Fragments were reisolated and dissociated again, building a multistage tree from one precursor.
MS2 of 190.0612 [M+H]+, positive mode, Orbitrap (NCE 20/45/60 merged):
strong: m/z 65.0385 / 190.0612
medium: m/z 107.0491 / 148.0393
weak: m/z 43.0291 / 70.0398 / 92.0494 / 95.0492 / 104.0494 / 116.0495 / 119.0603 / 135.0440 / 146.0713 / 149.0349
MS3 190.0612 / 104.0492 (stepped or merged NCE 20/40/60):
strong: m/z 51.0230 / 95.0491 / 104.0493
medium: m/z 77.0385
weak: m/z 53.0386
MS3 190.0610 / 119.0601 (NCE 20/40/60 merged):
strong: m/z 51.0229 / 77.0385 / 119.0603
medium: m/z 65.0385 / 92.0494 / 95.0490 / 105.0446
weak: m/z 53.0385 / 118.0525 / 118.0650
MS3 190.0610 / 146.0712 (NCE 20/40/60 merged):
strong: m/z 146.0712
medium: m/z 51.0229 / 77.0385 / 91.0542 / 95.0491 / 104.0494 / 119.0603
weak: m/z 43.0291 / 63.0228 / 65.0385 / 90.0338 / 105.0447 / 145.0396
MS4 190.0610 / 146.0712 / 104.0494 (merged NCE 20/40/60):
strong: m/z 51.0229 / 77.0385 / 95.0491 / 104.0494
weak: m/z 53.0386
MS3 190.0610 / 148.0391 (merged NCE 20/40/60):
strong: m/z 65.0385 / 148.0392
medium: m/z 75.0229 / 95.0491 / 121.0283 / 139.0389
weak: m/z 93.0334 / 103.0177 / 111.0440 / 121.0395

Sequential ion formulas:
C9H8N3O2+, minus CO2 gives C8H8N3+, minus CH2N2 gives C7H6N+
C9H8N3O2+, minus CH2N2 gives C8H6NO2+
- Proposed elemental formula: C9H7N3O2
- Which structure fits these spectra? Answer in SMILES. O=C(O)c1ccc(-n2cnnc2)cc1
- Name: 4-(4H-1,2,4-triazol-4-yl)benzoic acid
